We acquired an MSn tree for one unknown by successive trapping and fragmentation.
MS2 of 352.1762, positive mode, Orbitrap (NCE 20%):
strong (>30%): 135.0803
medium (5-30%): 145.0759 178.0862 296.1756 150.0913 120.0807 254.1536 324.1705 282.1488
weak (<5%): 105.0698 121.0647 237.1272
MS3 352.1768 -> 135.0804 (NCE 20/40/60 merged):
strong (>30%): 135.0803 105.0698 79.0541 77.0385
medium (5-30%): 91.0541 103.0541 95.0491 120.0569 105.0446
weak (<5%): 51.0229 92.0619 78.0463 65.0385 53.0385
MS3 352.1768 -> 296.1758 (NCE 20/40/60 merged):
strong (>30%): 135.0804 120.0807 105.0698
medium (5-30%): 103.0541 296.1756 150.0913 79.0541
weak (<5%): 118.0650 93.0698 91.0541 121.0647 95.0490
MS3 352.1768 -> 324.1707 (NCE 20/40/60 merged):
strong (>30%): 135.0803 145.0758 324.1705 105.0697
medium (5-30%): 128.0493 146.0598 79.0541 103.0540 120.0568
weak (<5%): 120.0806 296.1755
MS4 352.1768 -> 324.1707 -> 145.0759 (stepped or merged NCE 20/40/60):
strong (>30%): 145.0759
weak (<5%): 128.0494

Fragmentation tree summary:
C19H22N5O2+ -(C10H11N5O)-> C9H11O+
C19H22N5O2+ -(CN2O)-> C18H22N3O+
C19H22N5O2+ -(N2)-> C19H22N3O2+
Question: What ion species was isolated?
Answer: [M+H]+
Question: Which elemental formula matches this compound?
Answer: C19H21N5O2
Question: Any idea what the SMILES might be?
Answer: n1nncn1C(Cc1ccccc1)C(=O)NCCc1ccc(OC)cc1
